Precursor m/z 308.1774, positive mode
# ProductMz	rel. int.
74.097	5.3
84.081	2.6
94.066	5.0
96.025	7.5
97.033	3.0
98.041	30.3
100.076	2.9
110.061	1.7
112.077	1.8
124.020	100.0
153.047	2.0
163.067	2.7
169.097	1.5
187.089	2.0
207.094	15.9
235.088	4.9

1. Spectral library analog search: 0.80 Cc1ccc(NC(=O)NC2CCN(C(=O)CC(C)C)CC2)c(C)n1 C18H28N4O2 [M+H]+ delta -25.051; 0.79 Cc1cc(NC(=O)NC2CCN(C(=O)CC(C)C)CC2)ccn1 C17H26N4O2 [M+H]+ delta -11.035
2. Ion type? [M+H]+
3. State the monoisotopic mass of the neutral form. 307.1696
4. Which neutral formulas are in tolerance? C16H22FN3O2 (+1.7 ppm), C19H21N3O (+5.4 ppm), C16H25N3OS (-5.6 ppm); 15 CHNOPSFCl formulas within 10 ppm
5. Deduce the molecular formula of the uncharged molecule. C16H22FN3O2
6. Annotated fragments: 207.094 C11H12FN2O+; 124.020 C6H3FNO+; 98.041 C5H5FN+; 96.025 C5H3FN+; 74.097 C4H12N+
7. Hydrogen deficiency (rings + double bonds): 7
8. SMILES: CC(C)N(C)C(=O)C1CCCN(C(=O)c2ccncc2F)C1
9. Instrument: Bruker timsTOF Pro 2
10. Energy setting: 40 eV
11. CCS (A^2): 175.7
